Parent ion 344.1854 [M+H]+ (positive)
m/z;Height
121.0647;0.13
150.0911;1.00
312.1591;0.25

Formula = C20H25NO4
Groups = amide; methoxy; benzene ring
Smiles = COc1ccc(CCC(=O)NCC(OC)c2cccc(OC)c2)cc1
Instrument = Orbitrap ID-X
Collision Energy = NCE 20%
